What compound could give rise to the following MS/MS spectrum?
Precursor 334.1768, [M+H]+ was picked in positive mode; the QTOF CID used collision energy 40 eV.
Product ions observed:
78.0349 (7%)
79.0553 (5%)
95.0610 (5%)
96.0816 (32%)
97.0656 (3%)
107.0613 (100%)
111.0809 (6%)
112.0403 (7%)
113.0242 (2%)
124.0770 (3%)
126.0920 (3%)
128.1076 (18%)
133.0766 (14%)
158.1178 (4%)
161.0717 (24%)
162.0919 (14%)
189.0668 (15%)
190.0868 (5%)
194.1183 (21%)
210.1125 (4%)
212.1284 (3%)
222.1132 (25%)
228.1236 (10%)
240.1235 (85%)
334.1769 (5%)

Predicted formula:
C17H23N3O4
SMILES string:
COCC1(O)CCN(C(=O)C2CC(=O)N(c3ccccn3)C2)CC1
